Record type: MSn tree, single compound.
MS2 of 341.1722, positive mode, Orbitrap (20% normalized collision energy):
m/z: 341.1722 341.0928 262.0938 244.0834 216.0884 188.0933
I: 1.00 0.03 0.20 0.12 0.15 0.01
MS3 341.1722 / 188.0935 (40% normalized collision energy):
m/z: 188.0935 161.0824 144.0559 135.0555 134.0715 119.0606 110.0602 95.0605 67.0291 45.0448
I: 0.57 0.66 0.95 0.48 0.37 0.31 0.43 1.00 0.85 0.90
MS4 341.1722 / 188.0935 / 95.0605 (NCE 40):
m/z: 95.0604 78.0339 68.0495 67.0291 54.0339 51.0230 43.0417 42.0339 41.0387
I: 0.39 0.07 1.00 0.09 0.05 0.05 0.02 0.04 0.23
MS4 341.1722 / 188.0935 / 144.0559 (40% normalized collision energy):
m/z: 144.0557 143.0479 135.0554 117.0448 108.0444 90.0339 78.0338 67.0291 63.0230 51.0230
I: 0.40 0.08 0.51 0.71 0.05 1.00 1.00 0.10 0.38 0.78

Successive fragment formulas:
C17H21N6O2+, minus C8H11NO2 gives C9H10N5+, minus C4H3N3 gives C5H7N2+
C17H21N6O2+, minus C8H11NO2 gives C9H10N5+, minus CH4N2 gives C8H6N3+
{"adduct": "[M+H]+", "formula": "C17H20N6O2", "name": "Tomivosertib", "smiles": "Cc1cc(Nc2cc(N)ncn2)c(=O)n2c1C(=O)NC21CCCCC1"}
